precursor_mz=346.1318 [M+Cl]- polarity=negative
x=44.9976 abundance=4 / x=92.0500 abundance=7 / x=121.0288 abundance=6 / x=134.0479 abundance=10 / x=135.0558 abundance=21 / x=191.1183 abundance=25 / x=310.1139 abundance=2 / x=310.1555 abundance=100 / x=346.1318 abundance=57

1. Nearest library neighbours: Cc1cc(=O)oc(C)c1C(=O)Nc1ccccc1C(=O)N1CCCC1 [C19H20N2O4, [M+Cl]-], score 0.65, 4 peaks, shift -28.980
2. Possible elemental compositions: C15H25ClF3N (-1.2 ppm), C18H21N3O2 (-3.1 ppm), C11H26N3O5P (+4.5 ppm); 13 CHNOPSFCl formulas within 5 ppm
3. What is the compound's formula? C18H21N3O2
4. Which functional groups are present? amide, urea, benzene ring
5. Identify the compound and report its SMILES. CC(C)(C)N(NC(=O)Nc1ccccc1)C(=O)c1ccccc1
6. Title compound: 2-benzoyl-2-tert-butyl-N-phenylhydrazinecarboxamide
7. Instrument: Orbitrap ID-X
8. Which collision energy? NCE 15/20/60 merged
